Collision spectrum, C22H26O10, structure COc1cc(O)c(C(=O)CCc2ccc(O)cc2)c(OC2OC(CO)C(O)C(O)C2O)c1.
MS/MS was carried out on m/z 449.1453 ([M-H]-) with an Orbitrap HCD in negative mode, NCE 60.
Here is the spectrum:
# high (over 30%)
81.0342 [C5H5O-] / 125.0240 [C6H5O3-] / 151.0033 / 152.0112 / 166.0268 [C8H6O4-] / 243.1015 [C15H15O3-] / 254.0573 [C15H10O4-] / 287.0910 [C16H15O5-]
# mid (5 to 30%)
122.0370 [C7H6O2-] / 124.0163 [C6H4O3-] / 203.0706 [C12H11O3-] / 269.0804 [C16H13O4-]
